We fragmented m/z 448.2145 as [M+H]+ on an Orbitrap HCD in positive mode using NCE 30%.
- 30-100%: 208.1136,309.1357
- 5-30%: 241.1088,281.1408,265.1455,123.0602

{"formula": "C25H26FN5O2", "smiles": "Cc1ccc(-n2cc3c(C)nn(CCCC(=O)NCCc4ccc(F)cc4)c(=O)c3n2)cc1", "name": "K-Ras-PDEdelta-IN-1"}
